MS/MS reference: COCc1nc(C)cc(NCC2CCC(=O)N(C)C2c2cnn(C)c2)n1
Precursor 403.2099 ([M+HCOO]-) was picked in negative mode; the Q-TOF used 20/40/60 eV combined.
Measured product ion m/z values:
30-100% at m/z 152.0832	357.2035.
5-30% at m/z 110.0606	358.2006	358.2124.
CCS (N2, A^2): 200.0
